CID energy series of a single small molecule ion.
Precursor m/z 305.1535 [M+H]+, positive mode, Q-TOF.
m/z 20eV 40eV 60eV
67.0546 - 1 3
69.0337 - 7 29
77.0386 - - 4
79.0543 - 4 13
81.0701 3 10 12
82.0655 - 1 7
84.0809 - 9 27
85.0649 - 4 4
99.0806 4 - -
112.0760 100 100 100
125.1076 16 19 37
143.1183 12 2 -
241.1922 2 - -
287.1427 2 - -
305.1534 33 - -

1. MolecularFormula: C13H24N2O4S
2. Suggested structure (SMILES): CC1CCC(CS(=O)(=O)N(C)CCN2CCCC2=O)O1
